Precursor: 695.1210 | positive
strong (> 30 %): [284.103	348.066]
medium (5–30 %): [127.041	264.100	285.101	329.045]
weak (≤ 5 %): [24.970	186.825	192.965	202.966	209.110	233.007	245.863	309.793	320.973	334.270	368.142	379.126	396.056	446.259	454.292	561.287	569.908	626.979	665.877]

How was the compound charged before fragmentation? [2M+H]+
Monoisotopic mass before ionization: 347.0574
Based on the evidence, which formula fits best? C13H15F2N3O2S2
Which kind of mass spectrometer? Bruker timsTOF Pro 2
CE: 40 eV
Collision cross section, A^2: 229.6
